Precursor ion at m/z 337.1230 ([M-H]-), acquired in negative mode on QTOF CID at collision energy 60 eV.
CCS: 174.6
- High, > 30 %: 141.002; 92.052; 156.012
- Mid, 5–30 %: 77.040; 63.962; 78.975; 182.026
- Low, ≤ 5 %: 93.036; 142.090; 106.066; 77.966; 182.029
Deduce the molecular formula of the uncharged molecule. C16H22N2O4S. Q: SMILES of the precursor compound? OC(=O)C1(CN2CCCN(S(=O)(=O)c3ccccc3)CC2)CC1.
